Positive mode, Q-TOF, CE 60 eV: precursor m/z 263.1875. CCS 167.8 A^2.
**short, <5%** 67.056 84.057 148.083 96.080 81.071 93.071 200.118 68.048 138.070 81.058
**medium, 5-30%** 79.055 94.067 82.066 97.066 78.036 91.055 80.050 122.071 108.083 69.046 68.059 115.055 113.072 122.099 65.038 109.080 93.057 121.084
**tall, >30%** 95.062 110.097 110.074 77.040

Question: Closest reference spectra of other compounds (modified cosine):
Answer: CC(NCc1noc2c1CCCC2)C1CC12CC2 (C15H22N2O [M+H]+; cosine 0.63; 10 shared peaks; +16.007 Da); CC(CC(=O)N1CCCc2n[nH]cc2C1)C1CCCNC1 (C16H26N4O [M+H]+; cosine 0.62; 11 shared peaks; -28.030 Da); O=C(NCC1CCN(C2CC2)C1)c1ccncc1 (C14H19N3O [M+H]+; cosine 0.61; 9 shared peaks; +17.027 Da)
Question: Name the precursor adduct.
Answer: [M+H]+
Question: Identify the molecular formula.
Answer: C14H22N4O
Question: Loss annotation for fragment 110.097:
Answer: C7H11N3O
Question: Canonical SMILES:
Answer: Cc1n[nH]c(C)c1NC(=O)C1CC1C1CCNCC1
